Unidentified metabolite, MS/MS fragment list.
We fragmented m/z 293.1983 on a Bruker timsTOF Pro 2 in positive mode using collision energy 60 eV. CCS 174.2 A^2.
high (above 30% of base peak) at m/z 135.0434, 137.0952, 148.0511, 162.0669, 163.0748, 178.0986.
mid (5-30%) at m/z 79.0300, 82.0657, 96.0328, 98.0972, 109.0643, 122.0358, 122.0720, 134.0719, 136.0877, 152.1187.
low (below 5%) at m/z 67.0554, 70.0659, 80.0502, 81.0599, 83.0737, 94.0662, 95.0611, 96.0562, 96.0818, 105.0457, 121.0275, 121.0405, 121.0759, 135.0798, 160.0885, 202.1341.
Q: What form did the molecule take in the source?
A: [M+H]+
Q: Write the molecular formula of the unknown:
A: C15H24N4O2
Q: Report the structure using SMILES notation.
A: CN(CC1(CO)CC1)C(=O)Nc1ccc(C(C)(C)C)nn1
